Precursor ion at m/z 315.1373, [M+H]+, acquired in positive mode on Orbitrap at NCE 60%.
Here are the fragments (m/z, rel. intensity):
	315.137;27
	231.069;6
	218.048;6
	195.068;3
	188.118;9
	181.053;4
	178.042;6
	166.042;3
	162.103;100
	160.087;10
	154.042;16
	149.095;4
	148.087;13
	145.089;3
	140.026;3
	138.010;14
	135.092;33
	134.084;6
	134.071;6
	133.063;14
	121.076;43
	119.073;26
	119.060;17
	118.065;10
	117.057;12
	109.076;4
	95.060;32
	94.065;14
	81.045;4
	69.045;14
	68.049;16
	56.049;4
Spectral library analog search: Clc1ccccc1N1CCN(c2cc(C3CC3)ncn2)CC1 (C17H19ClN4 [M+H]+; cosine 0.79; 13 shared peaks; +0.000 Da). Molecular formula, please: C17H19ClN4. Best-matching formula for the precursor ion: C17H20ClN4+. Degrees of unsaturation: 10. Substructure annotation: aniline nitrogen, benzene ring, piperazine, pyrimidine, aryl chloride. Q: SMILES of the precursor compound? Clc1ccc(N2CCN(c3ccnc(C4CC4)n3)CC2)cc1.
